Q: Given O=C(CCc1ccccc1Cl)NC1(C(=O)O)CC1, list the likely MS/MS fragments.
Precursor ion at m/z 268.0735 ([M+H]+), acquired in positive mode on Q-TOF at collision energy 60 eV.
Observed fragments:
77.0394 ... 67; 89.0393 ... 17; 99.0004 ... 7; 101.0387 ... 3; 102.0474 ... 6; 103.0548 ... 100; 125.0161 ... 73; 139.0316 ... 13
